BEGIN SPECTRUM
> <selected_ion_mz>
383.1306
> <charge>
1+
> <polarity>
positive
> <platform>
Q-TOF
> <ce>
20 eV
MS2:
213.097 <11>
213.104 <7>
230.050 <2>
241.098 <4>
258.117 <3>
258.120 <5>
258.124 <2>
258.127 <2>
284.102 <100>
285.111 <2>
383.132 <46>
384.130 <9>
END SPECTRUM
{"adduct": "[M+Na]+", "candidate_formulas": "C15H19F3N4O3 (+1.3 ppm), C20H22ClFN2O (+2.5 ppm), C15H28ClF2O3P (-5.2 ppm), C23H21ClN2 (+5.7 ppm); 85 CHNOPSFCl formulas within 10 ppm", "formula": "C15H19F3N4O3", "smiles": "CCNC(=O)c1ccc(C)c(NCC(=O)NC(=O)NCC(F)(F)F)c1"}
